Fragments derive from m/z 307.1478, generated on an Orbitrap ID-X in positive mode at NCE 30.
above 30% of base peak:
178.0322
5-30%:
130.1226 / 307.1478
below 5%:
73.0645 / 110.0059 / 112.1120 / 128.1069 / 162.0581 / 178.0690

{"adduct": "[M+H]+", "formula": "C16H22N2O2S", "fragments": "178.0322 C9H8NOS+, 130.1226 C7H16NO+", "smiles": "Cc1oc(-c2cccs2)nc1CN1CCCC(CCO)C1"}
